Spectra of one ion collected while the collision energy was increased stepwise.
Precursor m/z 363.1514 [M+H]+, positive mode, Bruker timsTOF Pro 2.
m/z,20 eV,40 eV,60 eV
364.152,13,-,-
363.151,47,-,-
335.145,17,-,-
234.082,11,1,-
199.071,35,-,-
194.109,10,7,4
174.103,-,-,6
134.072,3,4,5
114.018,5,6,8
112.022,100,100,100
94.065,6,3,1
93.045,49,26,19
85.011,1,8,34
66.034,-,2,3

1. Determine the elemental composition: C15H19FN8S
2. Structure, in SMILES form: Cc1ncsc1CN1CC(F)CC1CN(C)c1ccc2nnnn2n1
